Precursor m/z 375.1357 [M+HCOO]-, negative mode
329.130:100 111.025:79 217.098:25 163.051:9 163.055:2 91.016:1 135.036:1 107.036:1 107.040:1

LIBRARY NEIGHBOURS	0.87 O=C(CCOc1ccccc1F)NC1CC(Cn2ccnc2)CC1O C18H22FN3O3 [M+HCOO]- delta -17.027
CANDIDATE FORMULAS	C14H23F4O2P (+1.0 ppm), C13H20ClFN6O (+1.2 ppm), C18H19FN2O3 (-1.4 ppm), C21H18N2O2 (+2.0 ppm), C12H25Cl2FN4O (-4.4 ppm); 59 CHNOPSFCl formulas within 10 ppm
FORMULA	C18H19FN2O3
SMILES	O=C(c1c[nH]c(=O)cc1C)N1CCC(Oc2ccccc2F)CC1
INSTRUMENT	Bruker timsTOF Pro 2
COLLISION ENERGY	stepped 20/40/60 eV
CCS	192.4
